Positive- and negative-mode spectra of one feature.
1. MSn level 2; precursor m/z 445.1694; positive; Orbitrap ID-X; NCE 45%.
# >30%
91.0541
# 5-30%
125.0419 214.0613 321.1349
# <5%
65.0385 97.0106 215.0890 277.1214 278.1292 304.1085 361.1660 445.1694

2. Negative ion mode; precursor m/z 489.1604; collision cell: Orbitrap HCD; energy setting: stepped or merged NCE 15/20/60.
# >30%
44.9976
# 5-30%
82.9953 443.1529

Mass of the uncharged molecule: 444.1621 from 445.1694 as [M+H]+, 444.1622 from 489.1604 as [M+HCOO]-.
Empirical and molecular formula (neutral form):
C25H24N4O2S
Label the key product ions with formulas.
from the [M+H]+ precursor, 321.1349 C18H17N4O2+, 214.0613 C11H8N3O2+, 125.0419 C7H9S+, 97.0106 C5H5S+, 91.0541 C7H7+
What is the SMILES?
CCC(NC(=O)c1ccc2c(c1)nc1n2CCN(Cc2ccccc2)C1=O)c1cccs1
